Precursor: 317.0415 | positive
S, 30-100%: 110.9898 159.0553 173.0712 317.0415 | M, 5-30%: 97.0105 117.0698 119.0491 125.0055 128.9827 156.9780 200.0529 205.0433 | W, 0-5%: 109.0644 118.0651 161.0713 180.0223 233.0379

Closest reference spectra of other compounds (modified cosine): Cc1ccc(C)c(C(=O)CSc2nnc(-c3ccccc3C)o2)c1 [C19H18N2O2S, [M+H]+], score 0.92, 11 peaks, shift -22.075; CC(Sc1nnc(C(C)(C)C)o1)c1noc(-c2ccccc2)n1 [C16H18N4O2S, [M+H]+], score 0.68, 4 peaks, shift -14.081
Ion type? [M+H]+
Candidate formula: C15H12N2O2S2
Connectivity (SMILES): Cc1cccc(-c2nnc(SCC(=O)c3cccs3)o2)c1
Instrument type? Orbitrap ID-X
CE: NCE 20
